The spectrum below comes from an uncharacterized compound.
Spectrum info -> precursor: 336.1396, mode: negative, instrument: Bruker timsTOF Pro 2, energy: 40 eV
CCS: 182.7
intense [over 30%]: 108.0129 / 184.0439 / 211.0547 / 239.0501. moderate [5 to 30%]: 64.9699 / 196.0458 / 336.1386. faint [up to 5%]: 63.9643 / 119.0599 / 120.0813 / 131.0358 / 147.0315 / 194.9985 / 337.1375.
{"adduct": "[M-H]-", "neutral_mass": "337.1460", "precursor_ion": "C16H22N3O3S-", "fragments": "239.0501 C10H11N2O3S-; 211.0547 C9H11N2O2S-; 196.0458 C9H10NO2S-; 194.9985 C8H5NO3S-; 184.0439 C8H10NO2S-; 108.0129 C2H6NO2S-; 64.9699 HO2S-", "formula": "C16H23N3O3S", "rdbe": "7", "groups": "sulfonamide, urea, benzene ring, pyrrolidine", "smiles": "C(C)NS(=O)(=O)c1cccc(CNC(=O)N2CC3CCC3C2)c1"}
